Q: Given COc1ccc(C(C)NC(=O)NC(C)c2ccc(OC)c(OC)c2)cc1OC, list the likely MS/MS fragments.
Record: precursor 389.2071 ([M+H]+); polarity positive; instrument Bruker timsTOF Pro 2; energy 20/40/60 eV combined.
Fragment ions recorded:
Dominant, 30-100%: 165.092
Intermediate, 5-30%: 105.070 / 134.073 / 150.068
Minor, 0-5%: 103.055 / 121.065 / 133.065 / 135.045
